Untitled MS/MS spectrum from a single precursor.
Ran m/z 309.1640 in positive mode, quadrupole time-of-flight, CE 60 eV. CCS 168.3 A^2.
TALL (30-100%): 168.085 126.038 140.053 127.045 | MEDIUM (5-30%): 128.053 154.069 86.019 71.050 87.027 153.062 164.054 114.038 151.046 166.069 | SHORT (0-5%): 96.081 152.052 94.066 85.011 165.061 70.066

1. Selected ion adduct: [M+H]+
2. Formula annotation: C16H24N2O2S
3. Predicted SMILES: Cc1nc(C2CCCN(CC3(CC(=O)O)CC3)C2)sc1C
